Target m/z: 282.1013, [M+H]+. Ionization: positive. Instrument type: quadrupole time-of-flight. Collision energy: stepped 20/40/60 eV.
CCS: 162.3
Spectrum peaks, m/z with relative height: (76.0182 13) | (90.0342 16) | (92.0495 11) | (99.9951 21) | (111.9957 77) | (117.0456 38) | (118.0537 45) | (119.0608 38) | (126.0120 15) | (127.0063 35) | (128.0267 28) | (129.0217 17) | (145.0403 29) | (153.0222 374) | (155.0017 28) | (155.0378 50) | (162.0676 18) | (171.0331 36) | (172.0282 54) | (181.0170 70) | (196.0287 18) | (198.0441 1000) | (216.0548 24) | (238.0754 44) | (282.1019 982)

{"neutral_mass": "281.0931", "precursor_ion": "C13H17ClN3O2+", "fragments": "238.0754 C11H13ClN3O+, 198.0441 C8H9ClN3O+, 181.0170 C8H6ClN2O+, 172.0282 C6H7ClN3O+, 155.0378 C7H8ClN2+, 153.0222 C7H6ClN2+, 119.0608 C7H7N2+, 111.9957 C5H3ClN+", "formula": "C13H16ClN3O2", "rdbe": "7", "groups": "amide, aniline nitrogen, pyridine, morpholine, aryl chloride", "smiles": "C1COC2CCCC2N1c1ncc(C(N)=O)cc1Cl"}
